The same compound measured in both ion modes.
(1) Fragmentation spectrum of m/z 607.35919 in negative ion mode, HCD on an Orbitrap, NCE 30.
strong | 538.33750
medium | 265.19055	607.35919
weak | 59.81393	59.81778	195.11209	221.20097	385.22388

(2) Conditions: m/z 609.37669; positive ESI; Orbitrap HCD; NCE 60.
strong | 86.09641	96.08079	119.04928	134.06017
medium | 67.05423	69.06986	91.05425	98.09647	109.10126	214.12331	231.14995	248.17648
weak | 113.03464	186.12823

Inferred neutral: 608.3665 from 607.35919 as [M-H]-, 608.3694 from 609.37669 as [M+H]+
formula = C33H48N6O5
fragments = from the [M-H]- precursor, 538.33750 C30H44N5O4-
smiles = CCC(C)C(NC(=O)C(CC1CCCCC1)NC(=O)c1ccno1)C(=O)NCc1cccc(C(=O)N2CCC(CN)CC2)c1
